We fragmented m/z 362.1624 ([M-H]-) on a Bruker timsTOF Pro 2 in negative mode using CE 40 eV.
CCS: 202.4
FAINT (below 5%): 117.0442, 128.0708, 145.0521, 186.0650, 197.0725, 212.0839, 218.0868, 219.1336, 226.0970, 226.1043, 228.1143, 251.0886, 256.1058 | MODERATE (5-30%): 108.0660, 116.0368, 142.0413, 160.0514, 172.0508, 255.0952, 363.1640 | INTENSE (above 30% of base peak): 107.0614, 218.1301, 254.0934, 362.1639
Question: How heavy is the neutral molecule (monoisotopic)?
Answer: 363.1695
Question: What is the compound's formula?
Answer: C20H21N5O2
Question: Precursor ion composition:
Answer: C20H20N5O2-
Question: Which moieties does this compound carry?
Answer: amide; benzene ring; pyridine; piperidine; imidazole
Question: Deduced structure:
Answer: c1cc(C(=O)N2CCC(C(=O)Nc3ccc(C)cn3)CC2)cc2nc[nH]c12
